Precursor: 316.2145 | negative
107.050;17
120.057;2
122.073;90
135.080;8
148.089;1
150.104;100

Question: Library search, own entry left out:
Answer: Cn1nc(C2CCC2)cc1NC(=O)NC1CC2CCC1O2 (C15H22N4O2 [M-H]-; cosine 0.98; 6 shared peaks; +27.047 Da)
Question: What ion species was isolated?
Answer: [M-H]-
Question: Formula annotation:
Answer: C17H27N5O
Question: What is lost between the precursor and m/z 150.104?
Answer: C9H14N2O
Question: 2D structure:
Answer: Cn1nc(C2CCC2)cc1NC(=O)NC1CCN(C2CC2)CC1
Question: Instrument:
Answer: Bruker timsTOF Pro 2
Question: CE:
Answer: 40 eV
Question: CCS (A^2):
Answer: 195.5
